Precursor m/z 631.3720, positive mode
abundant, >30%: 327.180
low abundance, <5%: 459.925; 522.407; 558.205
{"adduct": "[2M+Na]+", "neutral_mass": "304.1899", "formula": "C16H24N4O2", "precursor_ion": "C32H48N8NaO4+", "fragments": "327.180 C16H24N4NaO2+", "rdbe": "7", "instrument": "Bruker timsTOF Pro 2", "collision_energy": "20 eV", "ccs": "268.6"}
